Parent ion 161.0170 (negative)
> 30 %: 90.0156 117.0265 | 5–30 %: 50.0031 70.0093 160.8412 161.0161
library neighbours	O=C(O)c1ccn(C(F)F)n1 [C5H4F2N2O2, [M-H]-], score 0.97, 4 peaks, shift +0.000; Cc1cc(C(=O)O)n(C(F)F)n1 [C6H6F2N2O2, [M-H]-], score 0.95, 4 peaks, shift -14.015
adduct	[M-H]-
neutral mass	162.0241
candidate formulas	C5H4F2N2O2 (+1.2 ppm), C6H8FO2P (-2.0 ppm), C7H8ClFO (-3.1 ppm), C10H7Cl (+4.0 ppm)
formula	C5H4F2N2O2
smiles	O=C(O)c1ccnn1C(F)F
instrument	Orbitrap ID-X
collision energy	NCE 20
